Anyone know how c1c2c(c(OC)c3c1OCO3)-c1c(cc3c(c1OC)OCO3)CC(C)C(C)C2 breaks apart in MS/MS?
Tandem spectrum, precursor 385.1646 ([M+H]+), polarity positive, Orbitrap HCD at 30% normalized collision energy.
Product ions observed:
strong (>30%): 285.0757 [C16H13O5+] 315.0869 [C17H15O6+] 385.1647 [C22H25O6+]
medium (5-30%): 227.0699 [C14H11O3+] 255.0654 [C15H11O4+] 257.0807 [C15H13O4+] 325.1436 [C20H21O4+] 355.1539 [C21H23O5+]
